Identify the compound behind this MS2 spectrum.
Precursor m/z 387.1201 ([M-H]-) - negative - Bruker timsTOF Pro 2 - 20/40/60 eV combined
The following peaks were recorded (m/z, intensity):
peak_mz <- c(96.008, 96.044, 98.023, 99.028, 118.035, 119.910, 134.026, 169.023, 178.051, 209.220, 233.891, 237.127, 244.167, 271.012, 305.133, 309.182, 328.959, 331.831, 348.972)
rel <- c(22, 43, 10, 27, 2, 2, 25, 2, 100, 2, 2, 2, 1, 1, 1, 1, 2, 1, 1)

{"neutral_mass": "388.1271", "precursor_ion": "C19H19N2O7-", "fragments": "178.051 C9H8NO3-; 134.026 C7H4NO2-; 98.023 C4H4NO2-; 96.044 C5H6NO-; 96.008 C4H2NO2-", "formula": "C19H20N2O7", "rdbe": "11", "groups": "carboxylic acid; amide; lactam; methoxy; benzene ring; furan", "name": "5-({[1-(3,4-dimethoxyphenyl)-5-oxopyrrolidin-3-yl]formamido}methyl)furan-2-carboxylic acid", "smiles": "COc1ccc(N2CC(C(=O)NCc3ccc(C(=O)O)o3)CC2=O)cc1OC"}
